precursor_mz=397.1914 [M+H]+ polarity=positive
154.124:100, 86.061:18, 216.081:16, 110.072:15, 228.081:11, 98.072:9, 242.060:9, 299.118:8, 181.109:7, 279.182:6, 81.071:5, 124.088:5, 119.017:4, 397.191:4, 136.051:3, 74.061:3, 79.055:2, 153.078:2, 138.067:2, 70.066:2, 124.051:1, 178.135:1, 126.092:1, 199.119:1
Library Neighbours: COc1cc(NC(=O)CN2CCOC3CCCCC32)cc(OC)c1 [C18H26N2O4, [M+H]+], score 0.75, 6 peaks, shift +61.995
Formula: C18H28N4O4S
Rdbe: 7
Smiles: N1(CC(=O)Nc2cc(C)nn2C2CCS(=O)(=O)C2)CCOCC2(CCC2)C1
Instrument: Bruker timsTOF Pro 2
Collision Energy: 40 eV
Ccs: 196.1
